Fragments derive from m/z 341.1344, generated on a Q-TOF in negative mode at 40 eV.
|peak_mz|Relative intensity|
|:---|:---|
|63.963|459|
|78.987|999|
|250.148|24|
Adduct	[M-H]-
Neutral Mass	342.1413
Precursor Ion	C16H22FN2O3S-
Fragments	78.987 CH3O2S-, 63.963 O2S-
Formula	C16H23FN2O3S
Rdbe	6
Smiles	CC(c1ccc(F)cc1)N(C)CC(=O)NC1(C)CCS(=O)(=O)C1
